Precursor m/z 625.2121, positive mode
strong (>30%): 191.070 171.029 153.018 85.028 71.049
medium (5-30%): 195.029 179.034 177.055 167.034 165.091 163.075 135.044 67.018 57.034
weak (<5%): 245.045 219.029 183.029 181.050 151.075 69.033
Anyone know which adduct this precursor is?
[M+H]+
Based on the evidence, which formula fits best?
C29H36O15
Formula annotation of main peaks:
191.070 C11H11O3+; 179.034 C9H7O4+; 171.029 C7H7O5+; 167.034 C8H7O4+; 153.018 C7H5O4+; 85.028 C4H5O2+; 71.049 C4H7O+; 57.034 C3H5O+
What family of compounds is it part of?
Flavonoid glycosides
Molecular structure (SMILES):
COc1ccc(C=CC(=O)c2c(O)cc(OC3OC(COC4OC(C)C(O)C(O)C4O)C(O)C(O)C3O)cc2OC)cc1O
Annotated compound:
Hesperidin methylchalcone
Instrument:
Orbitrap ID-X
Energy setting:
60% (normalized)
